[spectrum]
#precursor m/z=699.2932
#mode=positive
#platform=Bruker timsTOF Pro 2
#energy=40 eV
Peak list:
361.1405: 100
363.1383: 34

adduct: [2M+Na]+
neutral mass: 338.1510
formula: C16H23ClN4O2
precursor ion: C32H46Cl2N8NaO4+
